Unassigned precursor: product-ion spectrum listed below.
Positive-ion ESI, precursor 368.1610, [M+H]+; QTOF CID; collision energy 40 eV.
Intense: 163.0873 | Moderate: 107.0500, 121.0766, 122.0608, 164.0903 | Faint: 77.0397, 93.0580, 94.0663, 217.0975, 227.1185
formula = C20H21N3O4
smiles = CC(=O)Nc1ccc(N2CC(C(=O)NCc3cccc(O)c3)CC2=O)cc1
